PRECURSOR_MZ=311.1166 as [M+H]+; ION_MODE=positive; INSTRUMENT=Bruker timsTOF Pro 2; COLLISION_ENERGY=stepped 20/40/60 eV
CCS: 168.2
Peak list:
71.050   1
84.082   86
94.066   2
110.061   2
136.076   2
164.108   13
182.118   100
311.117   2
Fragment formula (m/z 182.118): C10H16NO2+. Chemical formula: C15H19ClN2O3. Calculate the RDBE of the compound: 7. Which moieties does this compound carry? amide, alcohol, pyridine, piperidine, aryl chloride. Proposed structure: O=C(N1CCCC(Oc2ccc(Cl)cn2)C1)C1(O)CCC1. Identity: 1-{3-[(5-chloropyridin-2-yl)oxy]piperidine-1-carbonyl}cyclobutan-1-ol.
